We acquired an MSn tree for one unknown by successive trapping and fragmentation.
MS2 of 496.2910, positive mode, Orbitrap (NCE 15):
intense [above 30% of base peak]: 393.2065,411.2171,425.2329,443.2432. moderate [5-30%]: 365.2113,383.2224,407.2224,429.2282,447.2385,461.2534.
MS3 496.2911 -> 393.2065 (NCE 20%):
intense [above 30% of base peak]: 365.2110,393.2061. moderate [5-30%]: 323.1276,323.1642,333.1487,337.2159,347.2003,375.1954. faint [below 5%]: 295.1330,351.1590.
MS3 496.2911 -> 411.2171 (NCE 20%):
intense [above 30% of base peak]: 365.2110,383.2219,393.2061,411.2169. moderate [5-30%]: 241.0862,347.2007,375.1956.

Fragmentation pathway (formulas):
C26H42NO8+ -(CH13NO4)-> C25H29O4+
C26H42NO8+ -(CH11NO3)-> C25H31O5+
1. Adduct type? [M+NH4]+
2. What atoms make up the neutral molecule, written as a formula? C26H38O8
3. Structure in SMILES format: CC12CCC(C(C)(C)O)C(C)(CCC(=O)O)C1CC(=C)C1(C)C(=O)C(C)(O)C(=O)C12C(=O)OC
